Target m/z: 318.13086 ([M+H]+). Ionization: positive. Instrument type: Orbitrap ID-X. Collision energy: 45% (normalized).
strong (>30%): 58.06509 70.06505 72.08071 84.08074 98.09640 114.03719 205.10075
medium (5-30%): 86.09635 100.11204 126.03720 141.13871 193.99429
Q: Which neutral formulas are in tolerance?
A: C13H23N3O2S2 (+1.3 ppm), C10H24FN3O3S2 (-2.3 ppm), C7H21Cl2N9O (-3.2 ppm), C8H15F4N7O2 (+3.9 ppm); 25 CHNOPSFCl formulas within 5 ppm
Q: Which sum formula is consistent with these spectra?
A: C13H23N3O2S2
Q: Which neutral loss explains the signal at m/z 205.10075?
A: C5H7NS
Q: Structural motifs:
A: tertiary amine; sulfonamide; thiazole
Q: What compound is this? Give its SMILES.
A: C1CN(C)CC(CC)N(S(=O)(=O)c2nc(C)c(C)s2)C1
